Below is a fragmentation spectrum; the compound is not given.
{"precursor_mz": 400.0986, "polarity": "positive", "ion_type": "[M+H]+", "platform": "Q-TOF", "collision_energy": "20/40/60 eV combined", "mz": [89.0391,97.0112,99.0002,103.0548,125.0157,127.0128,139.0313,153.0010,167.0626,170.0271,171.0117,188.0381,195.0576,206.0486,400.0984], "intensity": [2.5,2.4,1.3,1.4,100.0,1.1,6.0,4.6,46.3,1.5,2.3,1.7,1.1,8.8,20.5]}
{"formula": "C18H22ClNO5S", "smiles": "CC(C)(Cc1cccc(Cl)c1)C(=O)N1CC2(C1)C(C(=O)O)CCS2(=O)=O"}
